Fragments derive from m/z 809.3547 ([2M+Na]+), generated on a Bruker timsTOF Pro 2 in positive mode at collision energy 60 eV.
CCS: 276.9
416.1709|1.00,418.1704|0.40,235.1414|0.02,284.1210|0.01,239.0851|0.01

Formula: C20H28ClN3O3
Groups: amide; urea; benzene ring; aryl chloride
Smiles: CC(=O)N1CCN(C(=O)NCCc2cccc(Cl)c2)CCC12CCOCC2
Name: 7-acetyl-N-[2-(3-chlorophenyl)ethyl]-3-oxa-7,10-diazaspiro[5.6]dodecane-10-carboxamide
